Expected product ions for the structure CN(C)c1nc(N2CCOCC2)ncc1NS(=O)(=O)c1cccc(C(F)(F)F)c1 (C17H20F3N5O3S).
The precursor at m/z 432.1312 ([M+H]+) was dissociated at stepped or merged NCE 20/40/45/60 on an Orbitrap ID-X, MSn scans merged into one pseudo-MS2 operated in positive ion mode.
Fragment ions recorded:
432.131 [100%] "C17H21F3N5O3S+", 223.143 [24%], 222.135 [11%] "C10H16N5O+", 193.132 [32%] "C9H15N5+", 192.124 [25%] "C9H14N5+", 180.124 [7%] "C8H14N5+", 178.109 [65%] "C8H12N5+", 177.113 [15%] "C9H13N4+", 163.098 [8%] "C8H11N4+", 163.085 [9%] "C7H9N5+", 161.082 [8%] "C8H9N4+", 138.090 [10%] "C6H10N4+"
